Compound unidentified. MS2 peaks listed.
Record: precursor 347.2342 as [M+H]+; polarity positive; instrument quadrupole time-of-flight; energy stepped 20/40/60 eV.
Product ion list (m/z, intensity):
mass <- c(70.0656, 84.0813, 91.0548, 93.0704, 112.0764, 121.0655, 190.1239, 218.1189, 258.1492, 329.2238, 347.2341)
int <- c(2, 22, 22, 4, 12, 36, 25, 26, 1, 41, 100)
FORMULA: C20H30N2O3
SMILES: O=C(COc1ccccc1CNCC1(O)CCCCC1)N1CCCC1
